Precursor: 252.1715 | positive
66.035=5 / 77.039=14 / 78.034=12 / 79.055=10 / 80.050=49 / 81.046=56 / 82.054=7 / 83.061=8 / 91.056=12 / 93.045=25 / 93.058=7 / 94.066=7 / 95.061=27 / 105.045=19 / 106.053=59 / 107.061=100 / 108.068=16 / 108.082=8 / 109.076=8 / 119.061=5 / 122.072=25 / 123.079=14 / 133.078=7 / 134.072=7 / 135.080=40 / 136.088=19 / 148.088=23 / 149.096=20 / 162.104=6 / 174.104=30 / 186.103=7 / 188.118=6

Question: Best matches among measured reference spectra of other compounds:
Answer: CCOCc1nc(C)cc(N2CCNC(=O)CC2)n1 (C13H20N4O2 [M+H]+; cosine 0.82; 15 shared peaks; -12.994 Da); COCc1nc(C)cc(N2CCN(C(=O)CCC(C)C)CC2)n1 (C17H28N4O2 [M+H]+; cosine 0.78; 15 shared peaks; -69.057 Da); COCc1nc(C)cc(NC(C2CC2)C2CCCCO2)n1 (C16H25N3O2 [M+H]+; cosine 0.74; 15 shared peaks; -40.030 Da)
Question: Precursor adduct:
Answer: [M+H]+
Question: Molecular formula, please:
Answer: C13H21N3O2
Question: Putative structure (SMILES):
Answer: COCc1nc(C)cc(NCCC2CCOC2)n1
Question: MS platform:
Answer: Bruker timsTOF Pro 2
Question: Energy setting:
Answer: 60 eV
Question: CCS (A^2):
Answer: 162.0
